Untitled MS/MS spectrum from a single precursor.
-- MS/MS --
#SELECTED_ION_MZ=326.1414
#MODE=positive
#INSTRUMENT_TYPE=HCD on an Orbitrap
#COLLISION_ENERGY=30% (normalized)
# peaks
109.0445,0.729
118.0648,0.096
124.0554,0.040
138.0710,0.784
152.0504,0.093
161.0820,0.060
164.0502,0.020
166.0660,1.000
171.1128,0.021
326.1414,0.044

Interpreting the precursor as [M+H]+ gives M = 326.1414 - 1.0073, i.e. 325.1341 Da.
Accurate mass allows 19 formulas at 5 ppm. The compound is C17H16FN5O (+0.7 ppm, 12 rings plus double bonds).
Going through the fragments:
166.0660 C9H9FNO+, loss of C8H8N4
161.0820 C8H9N4+, loss of C9H8FNO
152.0504 C8H7FNO+, loss of C9H10N4
138.0710 C8H9FN+, loss of C9H8N4O
124.0554 C7H7FN+, loss of C10H10N4O
118.0648 C8H8N+, loss of C9H9FN4O
109.0445 C7H6F+, loss of C10H11N5O; fluorobenzyl
Record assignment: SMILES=Cc1ccc(-c2nnn(CC(=O)N(C)c3ccc(F)cc3)n2)cc1; formula=C17H16FN5O
